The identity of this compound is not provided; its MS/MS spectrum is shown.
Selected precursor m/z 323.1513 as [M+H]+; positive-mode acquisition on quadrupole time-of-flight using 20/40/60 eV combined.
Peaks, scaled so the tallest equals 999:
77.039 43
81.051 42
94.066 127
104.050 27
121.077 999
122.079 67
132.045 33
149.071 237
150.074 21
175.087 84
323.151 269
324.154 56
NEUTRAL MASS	322.1430
PRECURSOR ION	C18H19N4O2+
FRAGMENTS	149.071 C8H9N2O+; 121.077 C7H9N2+; 94.066 C6H8N+
DIAGNOSTIC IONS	77.039 = phenyl
FORMULA	C18H18N4O2
SMILES	N#Cc1ccc(OC2CN(C(=O)C3CCCc4cn[nH]c43)C2)cc1
NAME	4-{[1-(4,5,6,7-tetrahydro-1H-indazole-7-carbonyl)azetidin-3-yl]oxy}benzonitrile
